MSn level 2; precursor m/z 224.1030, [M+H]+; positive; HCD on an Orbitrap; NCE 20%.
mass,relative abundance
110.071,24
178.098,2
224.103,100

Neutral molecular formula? C10H13N3O3
Formula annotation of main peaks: 110.071 C5H8N3+
What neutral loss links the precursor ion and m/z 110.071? C5H6O3
Identify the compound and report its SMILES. Cn1cc(N2CC(C(=O)O)CCC2=O)cn1
